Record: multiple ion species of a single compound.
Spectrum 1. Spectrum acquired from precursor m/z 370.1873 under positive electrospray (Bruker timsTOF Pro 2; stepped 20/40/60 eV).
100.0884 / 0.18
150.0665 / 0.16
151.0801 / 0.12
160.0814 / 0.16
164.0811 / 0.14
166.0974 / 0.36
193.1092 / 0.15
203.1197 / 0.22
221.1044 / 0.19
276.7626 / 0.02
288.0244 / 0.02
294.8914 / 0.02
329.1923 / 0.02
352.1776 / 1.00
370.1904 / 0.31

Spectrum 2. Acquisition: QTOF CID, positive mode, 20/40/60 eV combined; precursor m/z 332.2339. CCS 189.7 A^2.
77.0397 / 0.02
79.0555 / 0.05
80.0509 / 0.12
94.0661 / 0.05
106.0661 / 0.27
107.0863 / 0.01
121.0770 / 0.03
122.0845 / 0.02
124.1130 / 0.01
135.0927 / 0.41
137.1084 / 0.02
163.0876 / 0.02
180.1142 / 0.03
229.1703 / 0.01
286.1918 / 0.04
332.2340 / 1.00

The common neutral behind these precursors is 331.2241 from 370.1873 as [M+K]+, 331.2266 from 332.2339 as [M+H]+.
Provide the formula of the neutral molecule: C19H29N3O2
Top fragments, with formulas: from the [M+H]+ precursor, 135.0927 C8H11N2+; 106.0661 C7H8N+; 94.0661 C6H8N+; 80.0509 C5H6N+; 79.0555 C6H7+
Output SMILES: CCOC1CC(NC(=O)N(C)C(C)c2ccncc2)C12CCCC2
